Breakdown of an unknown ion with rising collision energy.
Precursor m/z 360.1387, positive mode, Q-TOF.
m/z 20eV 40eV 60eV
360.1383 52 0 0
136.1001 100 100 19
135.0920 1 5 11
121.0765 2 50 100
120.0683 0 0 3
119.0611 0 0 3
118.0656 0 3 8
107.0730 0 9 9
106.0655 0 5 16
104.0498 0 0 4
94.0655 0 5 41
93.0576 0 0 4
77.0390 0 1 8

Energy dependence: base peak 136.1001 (C8H12N2+) at low CE -> 121.0765 (C7H9N2+) at high CE.
1. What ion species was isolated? [M+H]+
2. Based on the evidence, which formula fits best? C18H21N3O3S
3. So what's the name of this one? N-[2-(dimethylamino)phenyl]-3,3-dimethyl-2-oxo-2,3-dihydro-1H-indole-5-sulfonamide
4. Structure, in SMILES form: CN(C)c1ccccc1NS(=O)(=O)c1ccc2c(c1)C(C)(C)C(=O)N2
